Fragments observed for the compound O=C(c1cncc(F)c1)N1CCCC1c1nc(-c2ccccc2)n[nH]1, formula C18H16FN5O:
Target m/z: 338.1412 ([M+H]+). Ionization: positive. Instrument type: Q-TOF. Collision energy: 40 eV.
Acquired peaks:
(78.034 4),(95.061 6),(96.025 9),
(104.050 4),(124.020 22),(146.072 3),
(183.079 2),(186.103 6),(196.087 4),
(198.103 100)
CCS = 181.9
